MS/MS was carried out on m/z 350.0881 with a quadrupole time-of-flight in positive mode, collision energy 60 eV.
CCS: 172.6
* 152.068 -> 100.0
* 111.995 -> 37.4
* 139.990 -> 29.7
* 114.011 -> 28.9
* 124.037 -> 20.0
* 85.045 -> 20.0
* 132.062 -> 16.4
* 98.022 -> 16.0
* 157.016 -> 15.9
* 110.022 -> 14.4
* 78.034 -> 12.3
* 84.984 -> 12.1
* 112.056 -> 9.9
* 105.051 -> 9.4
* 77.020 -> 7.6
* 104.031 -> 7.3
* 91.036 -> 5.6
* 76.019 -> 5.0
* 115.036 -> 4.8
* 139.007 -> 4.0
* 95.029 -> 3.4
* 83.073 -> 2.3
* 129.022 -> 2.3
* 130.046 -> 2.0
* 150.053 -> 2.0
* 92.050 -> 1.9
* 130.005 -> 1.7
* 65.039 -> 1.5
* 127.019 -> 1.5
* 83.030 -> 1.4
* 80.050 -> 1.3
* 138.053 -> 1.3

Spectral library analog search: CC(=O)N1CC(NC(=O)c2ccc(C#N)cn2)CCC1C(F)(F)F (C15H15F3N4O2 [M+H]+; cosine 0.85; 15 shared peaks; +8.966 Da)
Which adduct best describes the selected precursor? [M+H]+
Give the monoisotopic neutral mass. 349.0805
Determine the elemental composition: C14H15ClF3N3O2
Main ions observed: 152.068 C6H9F3N+; 139.990 C6H3ClNO+; 124.037 C4H5F3N+
List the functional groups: amide; pyridine; piperidine; trifluoromethyl; aryl chloride
What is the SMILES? CC(=O)N1CC(NC(=O)c2ccncc2Cl)CCC1C(F)(F)F
